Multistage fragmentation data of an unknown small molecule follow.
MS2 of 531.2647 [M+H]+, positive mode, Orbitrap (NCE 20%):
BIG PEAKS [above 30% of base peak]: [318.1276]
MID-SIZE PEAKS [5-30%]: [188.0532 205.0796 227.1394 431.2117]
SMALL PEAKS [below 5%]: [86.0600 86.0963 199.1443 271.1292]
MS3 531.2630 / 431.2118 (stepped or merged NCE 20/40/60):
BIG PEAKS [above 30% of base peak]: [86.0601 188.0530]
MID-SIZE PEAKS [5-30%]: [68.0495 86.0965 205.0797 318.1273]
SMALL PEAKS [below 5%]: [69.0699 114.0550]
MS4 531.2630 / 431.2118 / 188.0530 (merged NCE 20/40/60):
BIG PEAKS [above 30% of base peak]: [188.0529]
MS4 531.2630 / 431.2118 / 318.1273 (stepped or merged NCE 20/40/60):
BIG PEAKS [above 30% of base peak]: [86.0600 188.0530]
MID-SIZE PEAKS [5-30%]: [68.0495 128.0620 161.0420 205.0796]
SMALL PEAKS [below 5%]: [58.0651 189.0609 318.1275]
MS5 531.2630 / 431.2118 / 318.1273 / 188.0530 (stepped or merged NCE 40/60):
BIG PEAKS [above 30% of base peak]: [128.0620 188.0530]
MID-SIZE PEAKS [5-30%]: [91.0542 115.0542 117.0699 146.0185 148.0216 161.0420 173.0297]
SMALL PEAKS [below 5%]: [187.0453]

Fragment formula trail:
C27H39N4O5S+, minus C5H8O2 gives C22H31N4O3S+, minus C11H21N3O3 gives C11H10NS+
C27H39N4O5S+, minus C5H8O2 gives C22H31N4O3S+, minus C6H11NO gives C16H20N3O2S+, minus C5H10N2O2 gives C11H10NS+
FORMULA: C27H38N4O5S
NAME: (S,R,S)-AHPC-Boc
SMILES: Cc1ncsc1-c1ccc(CNC(=O)C2CC(O)CN2C(=O)C(NC(=O)OC(C)(C)C)C(C)(C)C)cc1
